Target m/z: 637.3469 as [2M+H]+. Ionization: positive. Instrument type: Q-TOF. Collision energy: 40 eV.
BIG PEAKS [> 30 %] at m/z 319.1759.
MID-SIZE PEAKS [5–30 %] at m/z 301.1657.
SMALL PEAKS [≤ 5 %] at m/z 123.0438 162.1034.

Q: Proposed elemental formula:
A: C16H22N4O3
Q: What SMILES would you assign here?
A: CCc1occc1C(=O)NCC1CC(c2nncn2C)CC1O
Q: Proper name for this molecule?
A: 2-ethyl-N-{[(1R,2R,4S)-2-hydroxy-4-(4-methyl-4H-1,2,4-triazol-3-yl)cyclopentyl]methyl}furan-3-carboxamide
